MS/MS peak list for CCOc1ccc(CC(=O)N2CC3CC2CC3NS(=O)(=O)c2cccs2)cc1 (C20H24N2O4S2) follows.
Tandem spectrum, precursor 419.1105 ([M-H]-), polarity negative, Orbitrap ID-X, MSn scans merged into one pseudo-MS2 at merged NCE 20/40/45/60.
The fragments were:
419.111; 14 "C20H23N2O4S2-",
257.042; 100 "C10H13N2O2S2-",
161.969; 5 "C4H4NO2S2-",
96.999; 5 "C4H3NS-",
82.996; 38 "C4H3S-",
77.965; 5 "NO2S-",
64.970; 7 "HO2S-",
63.962; 24 "O2S-"
